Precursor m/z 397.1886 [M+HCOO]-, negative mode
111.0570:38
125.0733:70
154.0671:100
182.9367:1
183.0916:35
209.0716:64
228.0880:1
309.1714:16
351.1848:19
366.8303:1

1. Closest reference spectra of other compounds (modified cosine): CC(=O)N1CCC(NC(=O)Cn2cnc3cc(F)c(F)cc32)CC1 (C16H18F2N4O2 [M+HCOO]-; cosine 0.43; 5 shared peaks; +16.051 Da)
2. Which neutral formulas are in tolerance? C13H24N10S (-0.6 ppm), C20H24N4O2 (+1.3 ppm), C16H29FO7 (+1.9 ppm), C20H29FO2S (+9.0 ppm); 40 CHNOPSFCl formulas within 10 ppm
3. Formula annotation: C20H24N4O2
4. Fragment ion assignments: 351.1848 C20H23N4O2-; 309.1714 C18H21N4O-; 209.0716 C13H9N2O-; 154.0671 C11H8N-; 125.0733 C6H9N2O-; 111.0570 C5H7N2O-
5. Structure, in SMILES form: C(=O)(NCc1cccc(-c2cccnc2)c1)NC1CCN(C(C)=O)CC1
6. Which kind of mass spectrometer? Bruker timsTOF Pro 2
7. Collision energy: 40 eV
8. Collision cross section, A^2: 200.7
